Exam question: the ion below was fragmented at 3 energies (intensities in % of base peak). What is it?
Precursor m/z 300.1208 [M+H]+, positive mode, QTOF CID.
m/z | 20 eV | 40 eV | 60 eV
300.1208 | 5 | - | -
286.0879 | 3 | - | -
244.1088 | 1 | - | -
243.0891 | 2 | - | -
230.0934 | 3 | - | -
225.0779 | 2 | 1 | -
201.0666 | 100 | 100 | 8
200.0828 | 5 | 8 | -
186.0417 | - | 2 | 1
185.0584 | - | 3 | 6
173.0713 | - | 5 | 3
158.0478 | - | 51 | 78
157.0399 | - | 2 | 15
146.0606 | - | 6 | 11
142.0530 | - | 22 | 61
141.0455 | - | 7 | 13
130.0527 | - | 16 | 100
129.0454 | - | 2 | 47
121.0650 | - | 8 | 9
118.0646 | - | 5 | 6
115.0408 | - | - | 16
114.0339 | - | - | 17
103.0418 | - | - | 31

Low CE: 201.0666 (C11H9N2O2+) most intense. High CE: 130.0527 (C8H6N2+) most intense.
Peak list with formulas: 201.0666 C11H9N2O2+; 157.0399 C9H5N2O+; 142.0530 C9H6N2+; 141.0455 C9H5N2+; 130.0527 C8H6N2+; 129.0454 C8H5N2+. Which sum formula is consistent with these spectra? C13H13N7O2. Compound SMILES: COc1ccc(-n2ccc(C(=O)NCc3nnn[nH]3)n2)cc1.
